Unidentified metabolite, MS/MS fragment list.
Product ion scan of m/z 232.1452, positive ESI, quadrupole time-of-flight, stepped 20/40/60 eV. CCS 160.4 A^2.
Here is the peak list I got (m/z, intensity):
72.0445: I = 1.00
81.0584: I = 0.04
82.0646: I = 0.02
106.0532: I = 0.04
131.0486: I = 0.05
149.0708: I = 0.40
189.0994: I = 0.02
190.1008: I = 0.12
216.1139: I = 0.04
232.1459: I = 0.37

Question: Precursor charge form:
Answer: [M+H-H2O]+
Question: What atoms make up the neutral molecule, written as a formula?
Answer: C13H19N3O2
Question: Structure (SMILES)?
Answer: CC(C)CC(=O)Nc1ccc(C(=O)N(C)C)cn1
